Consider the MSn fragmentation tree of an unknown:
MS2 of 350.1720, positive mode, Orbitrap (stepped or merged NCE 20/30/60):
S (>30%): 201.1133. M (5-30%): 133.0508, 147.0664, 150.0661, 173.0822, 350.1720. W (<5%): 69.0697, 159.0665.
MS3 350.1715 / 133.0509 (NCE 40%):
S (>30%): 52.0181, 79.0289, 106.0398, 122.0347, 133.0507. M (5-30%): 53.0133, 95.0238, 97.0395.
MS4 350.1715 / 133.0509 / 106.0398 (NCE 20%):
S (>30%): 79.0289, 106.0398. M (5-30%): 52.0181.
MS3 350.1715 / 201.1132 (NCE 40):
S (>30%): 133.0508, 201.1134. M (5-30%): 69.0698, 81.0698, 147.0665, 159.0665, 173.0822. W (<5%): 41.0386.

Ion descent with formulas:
C18H20N7O+, minus C12H15N3O gives C6H5N4+, minus CHN gives C5H4N3+
C18H20N7O+, minus C7H7N3O gives C11H13N4+
{"adduct": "[M+H]+", "formula": "C18H19N7O", "smiles": "Cc1cn2nc(OCC3CCN(c4nccc(C#N)n4)CC3)ccc2n1"}
